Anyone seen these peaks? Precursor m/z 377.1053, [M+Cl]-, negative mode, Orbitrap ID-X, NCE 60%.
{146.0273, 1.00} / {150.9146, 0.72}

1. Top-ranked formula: C14H22N4O4S
2. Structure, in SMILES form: Cn1cc(N2CCC(NS(=O)(=O)C3CC3)CC2)c(=O)n(C)c1=O
